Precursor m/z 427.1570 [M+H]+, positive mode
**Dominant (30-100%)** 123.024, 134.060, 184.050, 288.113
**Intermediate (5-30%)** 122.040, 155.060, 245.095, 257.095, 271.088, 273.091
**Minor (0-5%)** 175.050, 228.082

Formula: C25H19FN4O2
Fragments: 288.113 C18H14N3O+; 271.088 C15H12FN2O2+; 184.050 C10H6N3O+; 175.050 C9H7N2O2+; 155.060 C10H7N2+; 134.060 C8H8NO+; 123.024 C7H4FO+; 122.040 C7H5FN+
Smiles: COc1ccc(C2=NN(C(=O)c3ccccc3F)C(c3ccc4nccnc4c3)C2)cc1
Instrument: Orbitrap ID-X
Collision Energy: NCE 45
